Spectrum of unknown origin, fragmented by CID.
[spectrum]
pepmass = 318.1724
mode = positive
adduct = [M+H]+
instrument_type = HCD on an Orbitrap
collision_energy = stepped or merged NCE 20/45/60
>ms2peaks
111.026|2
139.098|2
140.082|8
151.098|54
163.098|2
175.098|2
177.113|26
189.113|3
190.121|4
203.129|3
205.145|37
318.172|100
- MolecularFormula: C16H20FN5O
- Structural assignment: CN(C)c1ccnc(N2CCC(COc3ccc(F)cn3)C2)n1
- Name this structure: 2-(3-{[(5-fluoropyridin-2-yl)oxy]methyl}pyrrolidin-1-yl)-N,N-dimethylpyrimidin-4-amine
